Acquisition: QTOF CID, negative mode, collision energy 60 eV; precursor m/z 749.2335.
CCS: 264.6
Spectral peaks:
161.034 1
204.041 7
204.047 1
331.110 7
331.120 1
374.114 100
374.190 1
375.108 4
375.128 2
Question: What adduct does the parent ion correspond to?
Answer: [2M-H]-
Question: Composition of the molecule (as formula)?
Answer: C21H17N3O4
Question: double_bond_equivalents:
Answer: 15
Question: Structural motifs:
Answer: amide; benzene ring
Question: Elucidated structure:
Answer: c1ccccc1Oc1cccc(C(=O)Nc2cc(C(N)=O)cc(C(N)=O)c2)c1
